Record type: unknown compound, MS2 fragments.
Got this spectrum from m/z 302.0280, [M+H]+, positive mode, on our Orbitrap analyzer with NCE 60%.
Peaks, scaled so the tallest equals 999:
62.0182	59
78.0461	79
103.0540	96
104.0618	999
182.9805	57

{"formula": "C14H12BrN3", "smiles": "N#Cc1cccnc1NCCc1ccc(Br)cc1", "name": "2-{[2-(4-bromophenyl)ethyl]amino}pyridine-3-carbonitrile"}
